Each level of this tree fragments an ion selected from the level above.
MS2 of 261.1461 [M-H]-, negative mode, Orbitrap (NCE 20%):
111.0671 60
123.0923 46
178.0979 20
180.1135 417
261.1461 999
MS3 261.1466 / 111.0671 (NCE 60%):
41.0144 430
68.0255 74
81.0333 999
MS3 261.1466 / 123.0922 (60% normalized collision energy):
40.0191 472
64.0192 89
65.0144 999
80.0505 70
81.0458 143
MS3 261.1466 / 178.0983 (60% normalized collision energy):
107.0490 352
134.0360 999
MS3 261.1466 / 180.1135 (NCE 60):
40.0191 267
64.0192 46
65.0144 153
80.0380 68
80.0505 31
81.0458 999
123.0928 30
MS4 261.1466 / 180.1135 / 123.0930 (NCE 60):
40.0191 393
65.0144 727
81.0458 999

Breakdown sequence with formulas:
C12H17N6O-, minus C8H10N2O gives C4H7N4-
C12H17N6O-, minus C5H6N4O gives C7H11N2-
C12H17N6O-, minus C3H5N3 gives C9H12N3O-
C12H17N6O-, minus C3H3N3 gives C9H14N3O-, minus C2H3NO gives C7H11N2-
Formula	C12H18N6O
Smiles	Cc1c(C(=O)N(C)Cc2ncn[nH]2)cnn1C(C)C
